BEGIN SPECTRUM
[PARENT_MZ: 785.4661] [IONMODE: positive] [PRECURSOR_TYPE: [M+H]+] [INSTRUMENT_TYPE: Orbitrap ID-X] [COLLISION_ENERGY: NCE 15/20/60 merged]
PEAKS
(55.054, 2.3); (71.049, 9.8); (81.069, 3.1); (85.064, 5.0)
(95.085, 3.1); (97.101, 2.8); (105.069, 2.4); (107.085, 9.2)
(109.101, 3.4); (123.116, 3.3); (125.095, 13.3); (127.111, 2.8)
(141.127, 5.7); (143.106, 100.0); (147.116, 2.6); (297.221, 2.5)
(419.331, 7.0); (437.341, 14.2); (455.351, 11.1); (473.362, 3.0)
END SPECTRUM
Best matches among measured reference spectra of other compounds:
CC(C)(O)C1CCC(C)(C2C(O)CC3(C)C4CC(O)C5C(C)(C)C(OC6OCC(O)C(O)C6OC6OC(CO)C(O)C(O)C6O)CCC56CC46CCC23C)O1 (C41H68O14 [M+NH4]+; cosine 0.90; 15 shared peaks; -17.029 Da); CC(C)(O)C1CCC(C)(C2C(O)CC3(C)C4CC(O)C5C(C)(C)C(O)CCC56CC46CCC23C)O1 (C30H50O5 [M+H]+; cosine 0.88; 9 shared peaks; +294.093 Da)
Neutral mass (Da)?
784.4609
Empirical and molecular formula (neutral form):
C41H68O14
What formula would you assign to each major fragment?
437.341 C30H45O2+; 143.106 C8H15O2+; 125.095 C8H13O+
Can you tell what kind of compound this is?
Steroidal glycosides
What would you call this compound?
Astragaloside IV
Best-matching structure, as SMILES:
CC(C)(O)C1CCC(C)(C2C(O)CC3(C)C4CC(OC5OC(CO)C(O)C(O)C5O)C5C(C)(C)C(OC6OCC(O)C(O)C6O)CCC56CC46CCC23C)O1
Which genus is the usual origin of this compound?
Astragalus
